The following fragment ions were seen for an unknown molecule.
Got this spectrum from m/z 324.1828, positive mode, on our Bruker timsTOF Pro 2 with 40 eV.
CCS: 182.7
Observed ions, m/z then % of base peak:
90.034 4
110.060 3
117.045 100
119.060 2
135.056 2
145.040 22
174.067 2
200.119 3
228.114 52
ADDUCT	[M+H]+
FORMULA	C18H21N5O
SMILES	Cc1cc(C)n(CC2CCCN2C(=O)c2ccc(C#N)c(C)n2)n1
